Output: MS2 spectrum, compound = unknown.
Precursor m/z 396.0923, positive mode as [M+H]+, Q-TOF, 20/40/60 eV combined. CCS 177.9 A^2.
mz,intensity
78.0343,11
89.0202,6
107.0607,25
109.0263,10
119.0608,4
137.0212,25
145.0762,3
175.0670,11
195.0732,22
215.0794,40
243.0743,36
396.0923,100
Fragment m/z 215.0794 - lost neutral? C6H3N3O4. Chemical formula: C16H12F3N5O4. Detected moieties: aniline nitrogen; nitro; pyridine; pyrrolidine; furan; trifluoromethyl. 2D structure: O=[N+]([O-])c1ccc(-c2noc(C3(C(F)(F)F)CCN(c4ccccn4)C3)n2)o1.
